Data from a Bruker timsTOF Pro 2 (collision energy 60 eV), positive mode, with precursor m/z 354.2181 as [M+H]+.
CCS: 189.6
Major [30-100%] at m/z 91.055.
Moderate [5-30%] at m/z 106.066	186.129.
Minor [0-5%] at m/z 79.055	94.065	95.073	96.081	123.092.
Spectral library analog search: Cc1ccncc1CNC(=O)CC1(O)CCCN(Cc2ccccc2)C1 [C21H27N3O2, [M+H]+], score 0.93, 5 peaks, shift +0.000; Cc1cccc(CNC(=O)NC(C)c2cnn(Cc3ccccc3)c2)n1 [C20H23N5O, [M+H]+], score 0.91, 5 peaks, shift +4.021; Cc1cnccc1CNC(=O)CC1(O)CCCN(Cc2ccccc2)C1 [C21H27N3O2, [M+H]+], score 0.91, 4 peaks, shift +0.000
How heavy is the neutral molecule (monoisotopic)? 353.2103
What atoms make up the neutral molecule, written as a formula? C21H27N3O2
Which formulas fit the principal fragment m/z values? 186.129 C13H16N+, 106.066 C7H8N+, 91.055 C7H7+
Substructure-indicative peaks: 91.055 = benzyl/tropylium
Identify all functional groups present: amide, alcohol, tertiary amine, benzene ring, pyridine, piperidine
Best-matching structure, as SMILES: Cc1cccnc1CNC(=O)CC1(O)CCCN(Cc2ccccc2)C1
